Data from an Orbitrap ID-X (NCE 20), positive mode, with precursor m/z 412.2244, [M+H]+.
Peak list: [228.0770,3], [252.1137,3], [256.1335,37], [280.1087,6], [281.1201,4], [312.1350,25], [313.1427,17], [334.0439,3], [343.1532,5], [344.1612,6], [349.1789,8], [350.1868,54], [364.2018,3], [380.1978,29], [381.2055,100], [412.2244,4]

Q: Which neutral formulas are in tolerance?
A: C14H34N7O3PS (-2.5 ppm), C23H29N3O4 (+3.2 ppm), C23H30ClN5 (-4.5 ppm); 38 CHNOPSFCl formulas within 5 ppm
Q: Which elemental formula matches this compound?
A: C23H29N3O4
Q: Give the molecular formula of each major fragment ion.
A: 381.2055 C22H27N3O3+; 380.1978 C22H26N3O3+; 350.1868 C21H24N3O2+; 344.1612 C18H22N3O4+; 343.1532 C18H21N3O4+; 312.1350 C17H18N3O3+; 280.1087 C16H14N3O2+; 256.1335 C16H18NO2+
Q: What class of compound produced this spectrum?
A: Pyridoindoles
Q: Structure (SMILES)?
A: C=CC(C)(C)C12C=C(OC)C(=O)N3C(C(C)C)C(=O)NC31N(OC)c1ccccc12
